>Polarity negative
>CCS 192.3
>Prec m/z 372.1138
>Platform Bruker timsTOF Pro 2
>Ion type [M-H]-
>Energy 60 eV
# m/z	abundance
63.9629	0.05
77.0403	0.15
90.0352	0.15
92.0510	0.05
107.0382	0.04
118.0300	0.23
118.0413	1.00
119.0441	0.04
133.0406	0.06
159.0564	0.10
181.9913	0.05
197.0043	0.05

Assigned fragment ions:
118.0413 C6H4N3-; 118.0300 C7H4NO-; 77.0403 C6H5-
Assignment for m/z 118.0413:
C6H4N3-
Formula:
C17H19N5O3S
Sum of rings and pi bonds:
11
Annotation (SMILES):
CC(C)NS(=O)(=O)c1ccc(NC(=O)Cn2nnc3ccccc32)cc1
